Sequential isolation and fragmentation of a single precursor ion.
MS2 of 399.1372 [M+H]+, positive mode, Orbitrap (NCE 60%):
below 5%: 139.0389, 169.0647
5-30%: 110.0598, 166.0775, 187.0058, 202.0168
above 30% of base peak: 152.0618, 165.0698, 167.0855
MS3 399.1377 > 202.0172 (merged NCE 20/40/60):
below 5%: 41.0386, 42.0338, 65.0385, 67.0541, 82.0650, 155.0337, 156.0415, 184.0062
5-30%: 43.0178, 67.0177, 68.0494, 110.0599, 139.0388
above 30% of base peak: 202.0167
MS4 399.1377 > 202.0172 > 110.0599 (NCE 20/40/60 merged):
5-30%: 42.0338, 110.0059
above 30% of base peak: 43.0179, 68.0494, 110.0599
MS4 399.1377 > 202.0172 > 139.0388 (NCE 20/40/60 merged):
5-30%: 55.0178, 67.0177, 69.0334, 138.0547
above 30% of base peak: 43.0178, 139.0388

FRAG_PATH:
C21H23N2O4S+ -(C14H15N)-> C7H8NO4S+
Q: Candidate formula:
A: C21H22N2O4S
Q: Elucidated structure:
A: c1(S(N)(=O)=O)c(C)oc(C)c1C(=O)N(C)Cc1ccccc1-c1ccccc1
